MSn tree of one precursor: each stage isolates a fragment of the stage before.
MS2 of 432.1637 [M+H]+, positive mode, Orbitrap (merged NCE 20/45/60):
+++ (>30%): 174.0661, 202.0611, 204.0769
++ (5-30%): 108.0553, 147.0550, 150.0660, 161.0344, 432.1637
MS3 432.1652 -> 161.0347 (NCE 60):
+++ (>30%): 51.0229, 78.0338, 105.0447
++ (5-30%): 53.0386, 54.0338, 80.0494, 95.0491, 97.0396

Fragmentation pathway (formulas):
C21H21F3N5O2+ -(C13H16F3N3)-> C8H5N2O2+
Q: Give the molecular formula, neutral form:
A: C21H20F3N5O2
Q: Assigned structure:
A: Cn1cc(-n2cc(C(=O)N3CCN(c4cccc(C(F)(F)F)c4)CC3)ccc2=O)cn1
